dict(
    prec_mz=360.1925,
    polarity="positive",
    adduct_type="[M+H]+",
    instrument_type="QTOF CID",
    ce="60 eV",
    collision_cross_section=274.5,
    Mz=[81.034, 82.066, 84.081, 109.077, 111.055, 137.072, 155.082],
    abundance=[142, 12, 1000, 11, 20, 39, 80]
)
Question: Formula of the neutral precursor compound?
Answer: C19H25N3O4
Question: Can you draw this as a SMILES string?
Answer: O=C(CCc1ccco1)N1CCCCC1c1nnc(C2CCOCC2)o1
